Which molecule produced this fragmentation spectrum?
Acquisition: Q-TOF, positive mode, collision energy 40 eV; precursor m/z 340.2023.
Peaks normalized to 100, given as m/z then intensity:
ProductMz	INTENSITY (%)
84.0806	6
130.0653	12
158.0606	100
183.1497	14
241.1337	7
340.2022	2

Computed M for [M+H]+: 340.2023 - 1.0073 = 339.1950
Formula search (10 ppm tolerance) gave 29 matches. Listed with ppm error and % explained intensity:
C11H27FN7O2P +0.7 ppm, 91%
C20H25N3O2 +1.0 ppm, 100%
C15H26ClN7 +3.5 ppm, 85%
C13H22FN9O +5.6 ppm, 100%
C12H30ClN7S -6.4 ppm, 77%
Coverage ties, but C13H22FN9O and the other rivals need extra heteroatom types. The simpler C20H25N3O2 is right (+1.0 ppm; RDBE 10).
Major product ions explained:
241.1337 C15H17N2O+, loss of C5H9NO
183.1497 C10H19N2O+, loss of C10H7NO
158.0606 C10H8NO+, loss of C10H18N2O
130.0653 C9H8N+, loss of C11H18N2O2
84.0806 C5H10N+, loss of C15H16N2O2; tetrahydropyridinium (piperidine type)
Bond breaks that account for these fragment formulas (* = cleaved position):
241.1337 *C1CCCN(Cc2cc3ccccc3[nH]c2=O)C1
183.1497 *N1CCCC(N2CCCCC2=O)C1
158.0606 *Cc1cc2ccccc2[nH]c1=O
84.0806 *C1CCCN(*)C1
In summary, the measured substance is O=C1CCCCN1C1CCCN(Cc2cc3ccccc3[nH]c2=O)C1, of composition C20H25N3O2.
Isomeric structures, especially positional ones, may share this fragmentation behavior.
